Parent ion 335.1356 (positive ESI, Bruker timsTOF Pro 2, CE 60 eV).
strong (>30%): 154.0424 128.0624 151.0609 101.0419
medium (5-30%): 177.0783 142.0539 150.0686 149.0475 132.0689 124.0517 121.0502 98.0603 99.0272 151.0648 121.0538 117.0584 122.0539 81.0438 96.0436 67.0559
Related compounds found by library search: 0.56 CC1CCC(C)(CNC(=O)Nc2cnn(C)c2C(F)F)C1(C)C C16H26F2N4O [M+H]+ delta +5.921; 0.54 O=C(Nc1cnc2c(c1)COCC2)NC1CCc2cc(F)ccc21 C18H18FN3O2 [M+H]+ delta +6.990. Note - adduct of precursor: [M+H]+. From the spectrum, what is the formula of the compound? C13H20F2N4O2S. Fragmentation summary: 151.0609 C6H7N4O+; 121.0502 C5H5N4+; 101.0419 C5H9S+; 98.0603 C5H8NO+; 81.0438 C4H5N2+. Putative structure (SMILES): Cn1cc(NC(=O)NCCOC2CCSCC2)c(C(F)F)n1.
